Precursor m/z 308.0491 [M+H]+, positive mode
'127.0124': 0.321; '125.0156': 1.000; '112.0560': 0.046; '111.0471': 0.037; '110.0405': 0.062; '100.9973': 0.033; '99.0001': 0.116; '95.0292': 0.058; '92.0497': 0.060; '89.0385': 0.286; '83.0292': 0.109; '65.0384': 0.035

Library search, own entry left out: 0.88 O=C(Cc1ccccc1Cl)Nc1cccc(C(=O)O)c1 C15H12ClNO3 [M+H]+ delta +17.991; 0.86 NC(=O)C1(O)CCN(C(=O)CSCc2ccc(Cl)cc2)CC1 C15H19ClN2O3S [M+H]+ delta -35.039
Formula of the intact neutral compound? C15H11ClFNO3
Identify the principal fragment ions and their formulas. 125.0156 C7H6Cl+; 112.0560 C6H7FN+; 110.0405 C6H5FN+; 95.0292 C6H4F+; 92.0497 C6H6N+; 89.0385 C7H5+
Annotation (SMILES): O=C(Cc1cccc(Cl)c1)Nc1ccc(F)c(C(=O)O)c1
Instrument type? Bruker timsTOF Pro 2
CE: 60 eV
Collision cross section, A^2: 173.4
